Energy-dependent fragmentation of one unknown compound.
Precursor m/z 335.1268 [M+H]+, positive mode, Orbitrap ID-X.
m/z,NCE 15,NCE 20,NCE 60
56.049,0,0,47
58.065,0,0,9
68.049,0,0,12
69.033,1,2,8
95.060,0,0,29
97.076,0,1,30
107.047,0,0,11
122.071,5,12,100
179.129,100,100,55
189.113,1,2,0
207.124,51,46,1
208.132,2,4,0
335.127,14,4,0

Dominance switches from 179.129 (C9H15N4+) to 122.071 (C6H8N3+) across the collision energy range.
Fragments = 207.124 C10H15N4O+, 179.129 C9H15N4+, 122.071 C6H8N3+, 107.047 C5H5N3+, 97.076 C5H9N2+, 95.060 C5H7N2+, 68.049 C4H6N+, 56.049 C3H6N+
Formula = C16H19ClN4O2
Smiles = Cc1c(C=NNC(=O)C(C)(C)Oc2ccc(Cl)cc2)cnn1C
Name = 2-(4-chlorophenoxy)-N'-[(1,5-dimethyl-1H-pyrazol-4-yl)methylene]-2-methylpropanohydrazide
